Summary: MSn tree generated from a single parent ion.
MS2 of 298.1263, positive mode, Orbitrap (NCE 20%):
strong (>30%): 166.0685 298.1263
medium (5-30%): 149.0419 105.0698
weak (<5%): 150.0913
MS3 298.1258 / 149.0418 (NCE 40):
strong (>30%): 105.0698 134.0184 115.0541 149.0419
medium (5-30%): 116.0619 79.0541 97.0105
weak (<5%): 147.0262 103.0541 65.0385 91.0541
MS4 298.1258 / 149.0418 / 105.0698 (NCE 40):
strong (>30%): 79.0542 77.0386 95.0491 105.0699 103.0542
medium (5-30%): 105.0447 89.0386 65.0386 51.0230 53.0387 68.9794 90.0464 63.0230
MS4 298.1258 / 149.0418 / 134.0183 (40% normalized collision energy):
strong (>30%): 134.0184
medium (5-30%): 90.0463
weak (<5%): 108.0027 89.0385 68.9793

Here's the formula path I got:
C18H20NOS+, minus C9H11NO gives C9H9S+, minus CS gives C8H9+
C18H20NOS+, minus C9H11NO gives C9H9S+, minus CH3 gives C8H6S+
1. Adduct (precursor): [M+H-H2O]+
2. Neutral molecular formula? C18H21NO2S
3. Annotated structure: Cc1cccc(CC(=O)NCC2(O)CCCc3sccc32)c1
